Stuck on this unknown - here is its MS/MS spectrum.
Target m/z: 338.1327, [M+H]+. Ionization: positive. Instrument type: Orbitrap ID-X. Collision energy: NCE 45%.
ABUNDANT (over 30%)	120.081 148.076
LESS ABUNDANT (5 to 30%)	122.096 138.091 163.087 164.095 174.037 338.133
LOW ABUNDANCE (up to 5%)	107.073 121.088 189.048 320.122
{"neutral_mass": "337.1249", "formula": "C19H19N3OS", "groups": "amide, aniline nitrogen, benzene ring, pyridine, thiophene", "smiles": "CN(C)c1cccc(C(=O)NCc2cncc(-c3cccs3)c2)c1"}
